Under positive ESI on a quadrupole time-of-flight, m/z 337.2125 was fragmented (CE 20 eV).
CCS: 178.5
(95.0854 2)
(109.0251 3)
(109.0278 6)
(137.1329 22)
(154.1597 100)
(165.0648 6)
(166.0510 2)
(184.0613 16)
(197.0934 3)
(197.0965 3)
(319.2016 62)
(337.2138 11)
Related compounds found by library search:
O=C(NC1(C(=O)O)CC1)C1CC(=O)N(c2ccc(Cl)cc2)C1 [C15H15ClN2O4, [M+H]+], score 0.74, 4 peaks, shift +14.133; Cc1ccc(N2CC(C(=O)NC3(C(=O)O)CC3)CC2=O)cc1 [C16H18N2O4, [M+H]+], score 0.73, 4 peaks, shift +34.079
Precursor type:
[M+H]+
Which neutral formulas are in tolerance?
C18H28N2O4 (+0.9 ppm), C16H30F2N2OS (+1.6 ppm), C19H24N6 (-3.0 ppm), C19H29FN2S (+5.0 ppm); 25 CHNOPSFCl formulas within 10 ppm
Formula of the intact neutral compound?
C18H28N2O4
Label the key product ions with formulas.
319.2016 C18H27N2O3+; 154.1597 C10H20N+; 137.1329 C10H17+
Molecular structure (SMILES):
Cc1occc1C(=O)NCC(=O)NC1(CO)CC(C)CC(C)(C)C1
